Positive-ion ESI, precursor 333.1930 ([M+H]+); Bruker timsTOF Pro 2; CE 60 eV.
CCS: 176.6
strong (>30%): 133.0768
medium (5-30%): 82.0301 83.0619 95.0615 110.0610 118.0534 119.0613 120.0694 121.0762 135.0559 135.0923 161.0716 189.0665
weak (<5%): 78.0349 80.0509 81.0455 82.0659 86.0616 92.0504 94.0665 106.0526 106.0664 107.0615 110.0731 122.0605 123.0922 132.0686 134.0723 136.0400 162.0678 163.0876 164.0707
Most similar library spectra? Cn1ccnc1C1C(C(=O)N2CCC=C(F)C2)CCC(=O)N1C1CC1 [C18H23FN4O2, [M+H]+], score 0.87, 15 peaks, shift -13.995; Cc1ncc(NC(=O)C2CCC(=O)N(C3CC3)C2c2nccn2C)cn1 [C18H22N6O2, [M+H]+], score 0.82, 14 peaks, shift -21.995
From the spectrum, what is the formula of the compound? C17H24N4O3
Which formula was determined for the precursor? C17H25N4O3+
Top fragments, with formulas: 161.0716 C9H9N2O+, 133.0768 C8H9N2+, 118.0534 C7H6N2+, 110.0610 C6H8NO+, 95.0615 C5H7N2+
Functional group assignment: amide, lactam, imidazole
Enter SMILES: C1CC1N1C(=O)CCC(C(=O)N2CCCCO2)C1c1nccn1C
